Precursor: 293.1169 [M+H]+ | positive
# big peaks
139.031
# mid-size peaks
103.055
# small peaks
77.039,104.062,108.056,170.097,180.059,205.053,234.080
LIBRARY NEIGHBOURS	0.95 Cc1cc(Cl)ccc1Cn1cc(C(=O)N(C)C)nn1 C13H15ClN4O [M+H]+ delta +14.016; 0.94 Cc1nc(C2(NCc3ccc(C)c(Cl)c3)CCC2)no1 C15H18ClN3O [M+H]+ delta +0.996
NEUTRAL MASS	292.1091
CANDIDATE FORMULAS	C14H17ClN4O (+1.8 ppm), C14H16F4O2 (+3.4 ppm), C12H22ClN2O2P (-3.8 ppm), C16H17FO4 (-5.0 ppm), C7H11F3N10 (-8.2 ppm); 41 CHNOPSFCl formulas within 10 ppm
FORMULA	C14H17ClN4O
FRAGMENTS	139.031 C8H8Cl+; 103.055 C8H7+; 77.039 C6H5+
SMILES	CNC(=O)Cn1cc(NCc2ccc(Cl)cc2C)cn1
INSTRUMENT	Bruker timsTOF Pro 2
COLLISION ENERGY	40 eV
CCS	173.1
